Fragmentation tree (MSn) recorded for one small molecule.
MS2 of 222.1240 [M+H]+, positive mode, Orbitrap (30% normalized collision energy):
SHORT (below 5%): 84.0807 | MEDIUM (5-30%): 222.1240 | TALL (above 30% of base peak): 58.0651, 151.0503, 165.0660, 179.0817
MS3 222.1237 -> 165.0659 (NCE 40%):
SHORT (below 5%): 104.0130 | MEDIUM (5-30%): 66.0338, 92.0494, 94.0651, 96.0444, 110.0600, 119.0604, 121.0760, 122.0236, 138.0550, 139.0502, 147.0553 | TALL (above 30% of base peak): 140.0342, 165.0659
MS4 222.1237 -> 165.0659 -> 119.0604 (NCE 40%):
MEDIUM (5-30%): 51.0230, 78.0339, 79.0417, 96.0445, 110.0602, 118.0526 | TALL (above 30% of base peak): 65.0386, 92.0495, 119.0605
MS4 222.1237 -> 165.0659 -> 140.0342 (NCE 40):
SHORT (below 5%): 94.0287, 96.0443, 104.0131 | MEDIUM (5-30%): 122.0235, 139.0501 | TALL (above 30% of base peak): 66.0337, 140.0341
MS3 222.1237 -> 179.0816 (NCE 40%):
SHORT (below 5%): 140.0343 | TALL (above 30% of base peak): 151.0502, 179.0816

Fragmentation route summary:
C11H16N3O2+ -(C3H7N)-> C8H9N2O2+ -(CH2O2)-> C7H7N2+
C11H16N3O2+ -(C2H5N)-> C9H11N2O2+
1. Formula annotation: C11H15N3O2
2. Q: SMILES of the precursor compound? O=C(O)c1ccnc(N2CCCNCC2)c1
